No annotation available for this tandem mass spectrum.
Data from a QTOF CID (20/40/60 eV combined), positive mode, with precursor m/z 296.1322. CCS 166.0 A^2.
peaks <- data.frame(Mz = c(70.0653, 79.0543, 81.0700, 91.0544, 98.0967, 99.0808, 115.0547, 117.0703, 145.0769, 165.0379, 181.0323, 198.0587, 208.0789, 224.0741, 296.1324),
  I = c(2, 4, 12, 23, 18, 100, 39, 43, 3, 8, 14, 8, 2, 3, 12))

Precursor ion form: [M+H]+. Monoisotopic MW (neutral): 295.1242. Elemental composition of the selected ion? C15H22NO3S+. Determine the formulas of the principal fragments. 117.0703 C9H9+, 115.0547 C9H7+, 99.0808 C6H11O+. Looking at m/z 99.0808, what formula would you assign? C6H11O+. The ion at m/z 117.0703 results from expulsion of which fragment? C6H13NO3S. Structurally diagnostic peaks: 91.0544 = benzyl/tropylium. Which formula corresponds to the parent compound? C15H21NO3S. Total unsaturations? 6. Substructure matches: sulfonamide, benzene ring. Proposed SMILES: CC(NS(=O)(=O)c1ccc2c(c1)CCC2)C1CCCO1.
